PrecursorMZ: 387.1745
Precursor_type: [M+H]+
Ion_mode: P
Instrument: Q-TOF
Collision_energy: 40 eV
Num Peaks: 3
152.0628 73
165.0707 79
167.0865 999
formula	C21H26N2O3S
smiles	O=S1(=O)CC(O)C(N2CCN(C(c3ccccc3)c3ccccc3)CC2)C1
